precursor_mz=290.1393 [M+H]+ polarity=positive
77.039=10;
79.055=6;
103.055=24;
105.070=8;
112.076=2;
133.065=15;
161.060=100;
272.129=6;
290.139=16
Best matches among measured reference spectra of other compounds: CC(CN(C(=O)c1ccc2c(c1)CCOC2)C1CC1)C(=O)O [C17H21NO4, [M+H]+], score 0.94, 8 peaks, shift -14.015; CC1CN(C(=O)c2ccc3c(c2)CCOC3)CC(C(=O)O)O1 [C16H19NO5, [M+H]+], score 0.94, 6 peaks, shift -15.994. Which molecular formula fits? C16H19NO4. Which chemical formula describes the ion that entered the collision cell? C16H20NO4+. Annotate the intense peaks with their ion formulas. 272.129 C16H18NO3+; 161.060 C10H9O2+; 133.065 C9H9O+; 105.070 C8H9+; 103.055 C8H7+; 79.055 C6H7+; 77.039 C6H5+. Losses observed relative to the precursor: H2O (water) to 272.129. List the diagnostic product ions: 77.039 = phenyl. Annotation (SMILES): O=C(O)C1CCCN(C(=O)c2ccc3c(c2)CCOC3)C1. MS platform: Bruker timsTOF Pro 2. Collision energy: 20/40/60 eV combined. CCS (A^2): 167.8.
